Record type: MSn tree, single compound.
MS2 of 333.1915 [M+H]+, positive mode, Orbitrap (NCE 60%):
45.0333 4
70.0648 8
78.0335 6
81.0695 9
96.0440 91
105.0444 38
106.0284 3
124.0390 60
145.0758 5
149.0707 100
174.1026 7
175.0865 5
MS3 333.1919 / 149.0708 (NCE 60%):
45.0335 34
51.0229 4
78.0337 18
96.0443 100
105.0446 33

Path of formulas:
C17H25N4O3+, minus C9H16N2O2 gives C8H9N2O+
What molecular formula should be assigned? C17H24N4O3. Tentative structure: O=C(NC1CCC(O)CC1)N1CCN(C(=O)c2ccccn2)CC1.
